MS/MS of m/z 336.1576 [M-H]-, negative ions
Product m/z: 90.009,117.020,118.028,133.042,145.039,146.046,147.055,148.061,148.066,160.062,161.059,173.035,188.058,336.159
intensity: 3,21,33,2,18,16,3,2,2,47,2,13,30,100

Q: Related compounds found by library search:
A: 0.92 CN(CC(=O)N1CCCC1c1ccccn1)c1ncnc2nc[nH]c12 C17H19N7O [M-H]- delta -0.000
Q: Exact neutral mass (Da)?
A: 337.1651
Q: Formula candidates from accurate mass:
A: C17H19N7O (-0.7 ppm), C14H25F2N3O2S (+3.9 ppm), C16H23F4NO2 (-4.8 ppm); 35 CHNOPSFCl formulas within 10 ppm
Q: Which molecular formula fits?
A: C17H19N7O
Q: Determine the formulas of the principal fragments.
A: 188.058 C8H6N5O-, 160.062 C7H6N5-, 117.020 C5HN4-
Q: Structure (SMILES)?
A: CN(CC(=O)N(Cc1ccccn1)C1CC1)c1ncnc2nc[nH]c12
Q: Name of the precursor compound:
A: N-cyclopropyl-2-[methyl(7H-purin-6-yl)amino]-N-[(pyridin-2-yl)methyl]acetamide
Q: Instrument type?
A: Bruker timsTOF Pro 2
Q: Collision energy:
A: stepped 20/40/60 eV
Q: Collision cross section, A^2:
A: 176.8
